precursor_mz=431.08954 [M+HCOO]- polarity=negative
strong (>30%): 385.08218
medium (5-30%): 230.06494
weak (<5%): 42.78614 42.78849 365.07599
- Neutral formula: C17H17F3N2O3S
- Determine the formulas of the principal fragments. 385.08218 C17H16F3N2O3S-
- Anyone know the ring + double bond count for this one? 9
- Annotated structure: CCC(C)NS(=O)(=O)c1ccc(F)c(C(=O)Nc2ccc(F)c(F)c2)c1
- Instrument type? Orbitrap ID-X
- Which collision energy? 20% (normalized)
